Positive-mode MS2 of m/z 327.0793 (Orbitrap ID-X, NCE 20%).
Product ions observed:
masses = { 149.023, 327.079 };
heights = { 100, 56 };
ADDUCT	[M+H]+
FORMULA	C17H14N2O3S
FRAGMENTS	149.023 C8H5O3+
RDBE	12
SMILES	Cc1cc(C)c2nc(NC(=O)c3ccc4c(c3)OCO4)sc2c1
